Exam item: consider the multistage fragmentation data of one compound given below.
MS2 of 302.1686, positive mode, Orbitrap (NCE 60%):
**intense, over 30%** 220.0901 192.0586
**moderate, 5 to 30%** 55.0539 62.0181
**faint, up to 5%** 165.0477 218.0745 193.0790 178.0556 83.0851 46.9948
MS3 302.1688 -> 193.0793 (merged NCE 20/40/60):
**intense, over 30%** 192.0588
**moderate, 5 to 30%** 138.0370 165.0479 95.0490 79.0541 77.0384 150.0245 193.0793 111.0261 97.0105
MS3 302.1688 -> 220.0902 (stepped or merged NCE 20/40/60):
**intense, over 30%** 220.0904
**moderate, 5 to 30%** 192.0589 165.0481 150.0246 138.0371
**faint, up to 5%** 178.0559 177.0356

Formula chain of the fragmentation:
C17H24N3S+ -(C6H10)-> C11H14N3S+
ADDUCT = [M+H]+
FORMULA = C17H23N3S
SMILES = CN(c1ncnc2sc3c(c12)CCCC3)C1CCCCC1
NAME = GNF-Pf-4654
